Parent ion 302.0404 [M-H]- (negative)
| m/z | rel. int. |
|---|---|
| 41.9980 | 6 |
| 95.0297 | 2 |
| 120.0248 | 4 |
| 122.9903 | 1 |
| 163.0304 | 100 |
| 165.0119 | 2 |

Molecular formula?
C14H10FN3O2S
Major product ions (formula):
120.0248 C7H3FN-, 41.9980 CNO-
Functional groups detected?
amide, benzene ring, thiophene, aryl fluoride
Best-matching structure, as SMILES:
c1(NC(=O)c2ccc(F)cc2)nnc(Cc2cccs2)o1
Instrument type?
Orbitrap ID-X
Collision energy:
NCE 60%
